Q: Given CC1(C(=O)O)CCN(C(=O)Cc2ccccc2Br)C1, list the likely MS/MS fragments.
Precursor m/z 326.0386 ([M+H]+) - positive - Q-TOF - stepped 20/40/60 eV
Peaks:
84.082 31 | 89.039 6 | 90.047 9 | 112.076 16 | 130.087 33 | 168.966 100 | 280.034 3 | 326.040 88
CCS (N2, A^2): 161.2
